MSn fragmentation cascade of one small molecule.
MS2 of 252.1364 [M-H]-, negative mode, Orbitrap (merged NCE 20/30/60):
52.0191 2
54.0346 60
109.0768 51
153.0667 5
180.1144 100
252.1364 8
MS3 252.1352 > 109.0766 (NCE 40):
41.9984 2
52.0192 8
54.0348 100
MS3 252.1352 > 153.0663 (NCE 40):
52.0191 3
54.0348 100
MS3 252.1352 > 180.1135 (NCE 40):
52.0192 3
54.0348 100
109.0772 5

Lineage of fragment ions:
C12H18N3O3- -(C6H9NO3)-> C6H9N2-
C12H18N3O3- -(C3H4O2)-> C9H14N3O-
{"formula": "C12H19N3O3", "smiles": "N(CC)(CCC(=O)O)C(=O)c1cc(CC)nn1C"}
